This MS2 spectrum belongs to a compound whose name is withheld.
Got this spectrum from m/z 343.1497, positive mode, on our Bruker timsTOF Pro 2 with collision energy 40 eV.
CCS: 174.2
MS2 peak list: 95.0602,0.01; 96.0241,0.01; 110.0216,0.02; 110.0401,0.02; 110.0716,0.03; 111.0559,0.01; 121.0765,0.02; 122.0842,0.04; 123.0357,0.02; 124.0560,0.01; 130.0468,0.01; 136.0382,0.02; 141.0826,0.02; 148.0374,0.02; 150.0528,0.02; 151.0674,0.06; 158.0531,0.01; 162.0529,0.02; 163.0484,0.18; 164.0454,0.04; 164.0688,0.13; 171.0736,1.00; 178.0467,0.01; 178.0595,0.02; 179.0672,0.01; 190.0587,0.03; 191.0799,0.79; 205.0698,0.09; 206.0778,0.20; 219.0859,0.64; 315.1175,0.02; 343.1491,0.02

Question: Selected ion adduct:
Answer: [M+H]+
Question: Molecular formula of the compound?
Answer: C14H17F3N6O
Question: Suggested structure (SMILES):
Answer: c1(CC(F)(F)F)nnc2n1CCN(Cc1noc(C3CCC3)n1)C2
